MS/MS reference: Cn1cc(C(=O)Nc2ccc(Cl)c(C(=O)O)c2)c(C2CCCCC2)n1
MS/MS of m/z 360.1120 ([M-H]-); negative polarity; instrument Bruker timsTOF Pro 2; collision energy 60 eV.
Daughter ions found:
89.013  99
90.035  437
94.030  58
116.012  918
117.046  41
128.037  78
128.042  143
132.042  52
146.063  107
166.066  138
169.040  54
174.102  77
188.108  86
194.085  46
230.130  999
280.146  697
CCS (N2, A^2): 191.8
